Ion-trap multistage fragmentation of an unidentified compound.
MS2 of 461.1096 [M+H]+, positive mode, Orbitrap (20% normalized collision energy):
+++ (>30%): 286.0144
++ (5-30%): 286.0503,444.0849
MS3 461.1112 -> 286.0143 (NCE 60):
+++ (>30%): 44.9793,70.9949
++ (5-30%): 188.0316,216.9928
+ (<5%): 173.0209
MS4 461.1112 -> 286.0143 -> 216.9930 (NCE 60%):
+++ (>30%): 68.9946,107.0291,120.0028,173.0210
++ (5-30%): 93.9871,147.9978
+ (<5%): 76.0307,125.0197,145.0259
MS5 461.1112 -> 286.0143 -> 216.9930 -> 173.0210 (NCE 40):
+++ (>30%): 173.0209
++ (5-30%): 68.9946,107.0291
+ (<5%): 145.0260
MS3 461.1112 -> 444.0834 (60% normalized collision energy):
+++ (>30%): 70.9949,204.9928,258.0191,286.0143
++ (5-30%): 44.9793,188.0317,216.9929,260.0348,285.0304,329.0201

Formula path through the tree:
C18H20F3N4O5S+ -(C6H13N3O3)-> C12H7F3NO2S+
C18H20F3N4O5S+ -(H3N)-> C18H17F3N3O5S+
1. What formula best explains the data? C18H19F3N4O5S
2. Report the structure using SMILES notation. Cc1nc(-c2ccc(OC(F)(F)F)cc2)sc1C(=O)NC(CCCNC(N)=O)C(=O)O
